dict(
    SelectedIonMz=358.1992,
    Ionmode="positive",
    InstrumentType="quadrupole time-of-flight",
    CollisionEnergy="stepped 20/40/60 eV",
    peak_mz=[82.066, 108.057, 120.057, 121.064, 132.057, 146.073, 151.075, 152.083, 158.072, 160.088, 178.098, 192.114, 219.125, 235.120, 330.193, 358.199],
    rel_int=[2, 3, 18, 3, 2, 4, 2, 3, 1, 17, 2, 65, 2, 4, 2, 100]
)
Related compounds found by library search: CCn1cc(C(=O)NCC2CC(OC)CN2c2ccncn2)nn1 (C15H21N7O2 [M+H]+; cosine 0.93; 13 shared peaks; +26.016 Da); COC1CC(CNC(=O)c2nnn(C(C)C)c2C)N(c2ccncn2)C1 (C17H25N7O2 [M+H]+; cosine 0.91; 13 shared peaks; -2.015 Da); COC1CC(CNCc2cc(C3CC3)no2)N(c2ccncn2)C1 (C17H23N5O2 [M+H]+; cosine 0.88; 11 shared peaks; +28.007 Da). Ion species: [M+H]+. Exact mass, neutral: 357.1913. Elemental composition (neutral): C17H23N7O2. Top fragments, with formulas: 235.120 C11H15N4O2+, 192.114 C10H14N3O+, 160.088 C9H10N3+, 146.073 C8H8N3+, 120.057 C6H6N3+, 108.057 C5H6N3+. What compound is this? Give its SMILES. COC1CC(CNC(=O)c2cn(CC3CC3)nn2)N(c2ccncn2)C1.
